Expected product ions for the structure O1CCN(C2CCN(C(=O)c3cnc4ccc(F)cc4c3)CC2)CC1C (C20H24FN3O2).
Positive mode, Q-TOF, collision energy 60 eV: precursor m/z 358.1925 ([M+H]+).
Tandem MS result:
LOW (0-5%): 99.023 119.030 154.040
MID (5-30%): 126.034 [C9H4N+] 174.035 [C10H5FNO+]
HIGH (30-100%): 146.041 [C9H5FN+]
Collision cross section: 185.1
